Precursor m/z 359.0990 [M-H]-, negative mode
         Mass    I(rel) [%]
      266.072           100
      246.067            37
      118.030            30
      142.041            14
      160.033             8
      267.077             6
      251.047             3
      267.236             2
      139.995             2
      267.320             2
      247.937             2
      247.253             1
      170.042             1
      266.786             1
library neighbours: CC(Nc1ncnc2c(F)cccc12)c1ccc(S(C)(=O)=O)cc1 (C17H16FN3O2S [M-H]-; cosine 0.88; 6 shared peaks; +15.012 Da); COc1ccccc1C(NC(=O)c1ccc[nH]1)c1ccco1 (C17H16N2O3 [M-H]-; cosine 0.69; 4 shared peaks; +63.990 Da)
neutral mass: 360.1056
formula: C17H17FN4O2S
rdbe: 11
smiles: CNS(=O)(=O)c1ccc(C(C)Nc2ncnc3c(F)cccc23)cc1
instrument: Bruker timsTOF Pro 2
collision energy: 60 eV
ccs: 190.3
